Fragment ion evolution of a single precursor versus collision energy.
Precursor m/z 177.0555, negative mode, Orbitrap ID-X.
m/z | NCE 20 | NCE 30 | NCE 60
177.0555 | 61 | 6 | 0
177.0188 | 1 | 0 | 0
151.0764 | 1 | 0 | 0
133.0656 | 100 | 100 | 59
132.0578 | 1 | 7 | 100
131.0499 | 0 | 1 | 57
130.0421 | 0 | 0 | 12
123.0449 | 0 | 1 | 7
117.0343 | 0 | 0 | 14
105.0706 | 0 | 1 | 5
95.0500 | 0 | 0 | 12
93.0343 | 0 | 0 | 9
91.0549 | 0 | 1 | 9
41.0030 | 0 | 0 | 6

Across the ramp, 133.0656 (C9H9O-) is the base peak at the low end and 132.0578 (C9H8O-) at the high end.
Which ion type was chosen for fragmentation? [M-H]-. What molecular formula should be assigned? C10H10O3. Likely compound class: Benzofuranones. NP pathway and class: Polyketides; Cyclic polyketides; Phthalide derivatives. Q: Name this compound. 3-ethyl-6-hydroxyphthalide. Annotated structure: CCC1OC(=O)c2cc(O)ccc21.
